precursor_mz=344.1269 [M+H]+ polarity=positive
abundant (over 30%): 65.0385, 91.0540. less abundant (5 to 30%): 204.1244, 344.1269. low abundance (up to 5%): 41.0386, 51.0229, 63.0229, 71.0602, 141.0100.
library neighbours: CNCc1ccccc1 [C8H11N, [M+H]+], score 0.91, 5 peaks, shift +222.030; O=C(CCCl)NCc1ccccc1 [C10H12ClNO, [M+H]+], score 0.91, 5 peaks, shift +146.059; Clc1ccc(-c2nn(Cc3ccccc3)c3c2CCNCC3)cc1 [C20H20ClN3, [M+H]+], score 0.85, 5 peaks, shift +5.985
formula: C17H18ClN5O
fragments: 204.1244 C10H14N5+, 91.0540 C7H7+
smiles: O(Cc1ccccc1)c1ccc(Cl)cc1CNc1nnnn1CC
instrument: Orbitrap ID-X, MSn scans merged into one pseudo-MS2
collision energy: merged NCE 20/30/40/60
